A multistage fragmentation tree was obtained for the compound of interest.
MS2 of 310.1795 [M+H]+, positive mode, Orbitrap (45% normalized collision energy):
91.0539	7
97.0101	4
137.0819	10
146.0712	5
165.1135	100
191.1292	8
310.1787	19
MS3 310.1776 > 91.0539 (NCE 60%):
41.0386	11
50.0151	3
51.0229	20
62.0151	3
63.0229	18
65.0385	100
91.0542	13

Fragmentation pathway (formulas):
C20H24NO2+ -(C13H17NO2)-> C7H7+
1. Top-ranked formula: C20H23NO2
2. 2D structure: COc1cccc(C(=O)NC(c2ccccc2)C2CCCC2)c1
